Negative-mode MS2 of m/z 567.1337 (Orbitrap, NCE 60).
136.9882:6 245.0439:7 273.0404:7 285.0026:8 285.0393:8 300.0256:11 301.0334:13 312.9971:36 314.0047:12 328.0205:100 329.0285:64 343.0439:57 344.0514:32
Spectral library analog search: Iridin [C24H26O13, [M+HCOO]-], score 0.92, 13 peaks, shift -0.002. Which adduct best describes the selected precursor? [M+HCOO]-. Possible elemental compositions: C12H30Cl2F2N8O6S (+0.2 ppm), C16H18F4N10O6 (+1.5 ppm), C17H26ClF3N4O9 (+2.8 ppm), C19H31N4O7PS2 (-3.2 ppm), C24H26O13 (-3.5 ppm); 287 CHNOPSFCl formulas within 5 ppm. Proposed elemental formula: C24H26O13. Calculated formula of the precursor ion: C25H27O15-. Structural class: Isoflavonoids / Isoflavonoid O-glycosides. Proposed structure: c1(=O)c(-c2cc(O)c(OC)cc2OC)coc2cc(OC3OC(CO)C(O)C(O)C3O)c(OC)c(O)c12.
